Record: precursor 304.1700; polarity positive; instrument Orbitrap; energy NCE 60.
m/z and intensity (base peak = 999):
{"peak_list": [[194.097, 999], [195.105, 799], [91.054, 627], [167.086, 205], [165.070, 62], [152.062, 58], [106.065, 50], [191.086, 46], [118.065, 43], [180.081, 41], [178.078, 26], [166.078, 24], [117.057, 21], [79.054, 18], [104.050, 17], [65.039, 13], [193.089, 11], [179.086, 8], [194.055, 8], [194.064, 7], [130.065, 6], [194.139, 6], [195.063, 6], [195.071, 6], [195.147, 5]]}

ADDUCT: [M+H]+
FORMULA: C21H21NO
GROUPS: alcohol; primary amine; benzene ring
SMILES: NC(Cc1ccccc1)C(O)(c1ccccc1)c1ccccc1
